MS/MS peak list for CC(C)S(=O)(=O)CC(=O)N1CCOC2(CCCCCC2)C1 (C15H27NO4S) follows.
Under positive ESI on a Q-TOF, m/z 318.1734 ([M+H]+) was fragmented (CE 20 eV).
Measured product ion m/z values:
strong (>30%): 192.070 [C7H14NO3S+] 210.080 [C7H16NO4S+] 318.174 [C15H28NO4S+]
medium (5-30%): 109.102 [C8H13+]
weak (<5%): 86.060 [C4H8NO+] 150.023 [C4H8NO3S+] 222.080 [C8H16NO4S+] 300.164 [C15H26NO3S+]
